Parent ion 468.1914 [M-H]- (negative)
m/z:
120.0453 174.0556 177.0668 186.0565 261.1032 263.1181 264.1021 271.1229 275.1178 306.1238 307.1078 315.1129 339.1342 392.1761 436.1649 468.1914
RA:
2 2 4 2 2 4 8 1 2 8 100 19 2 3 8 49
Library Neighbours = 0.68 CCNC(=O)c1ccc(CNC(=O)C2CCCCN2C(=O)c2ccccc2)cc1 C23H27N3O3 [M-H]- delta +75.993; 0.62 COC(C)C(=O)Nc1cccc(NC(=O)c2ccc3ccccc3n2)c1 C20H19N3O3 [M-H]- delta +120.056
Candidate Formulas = C21H24FN9O3 (+0.1 ppm), C20H28F5N3O4 (-2.8 ppm), C28H27N3O4 (-3.2 ppm), C22H33FN3O3PS (+4.8 ppm); 100 CHNOPSFCl formulas within 5 ppm
Formula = C28H27N3O4
Fragments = 315.1129 C20H15N2O2-; 307.1078 C18H15N2O3-; 264.1021 C17H14NO2-
Smiles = COC(=O)C(Cc1ccccc1)NC(=O)C(Cc1c[nH]c2ccccc12)NC(=O)c1ccccc1
Instrument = Orbitrap ID-X
Collision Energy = 20% (normalized)
